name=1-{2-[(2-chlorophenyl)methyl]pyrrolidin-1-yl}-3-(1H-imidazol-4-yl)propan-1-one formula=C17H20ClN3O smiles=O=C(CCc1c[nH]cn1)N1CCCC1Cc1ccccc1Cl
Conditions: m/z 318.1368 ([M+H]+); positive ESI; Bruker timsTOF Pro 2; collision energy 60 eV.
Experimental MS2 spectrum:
W [below 5%]: 68.0501,115.0545,151.0313. M [5-30%]: 116.0620,123.0557,129.0698. S [above 30% of base peak]: 81.0452,95.0608,125.0159.
CCS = 172.8
